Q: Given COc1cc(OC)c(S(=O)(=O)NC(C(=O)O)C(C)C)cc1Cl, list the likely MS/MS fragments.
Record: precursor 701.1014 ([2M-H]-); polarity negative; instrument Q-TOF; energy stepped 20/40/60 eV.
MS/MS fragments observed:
	m/z 171.022, i 10, ion C8H8ClO2-
	m/z 249.995, i 16, ion C8H9ClNO4S-
	m/z 350.048, i 100, ion C13H17ClNO6S-
Ion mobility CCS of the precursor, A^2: 251.2
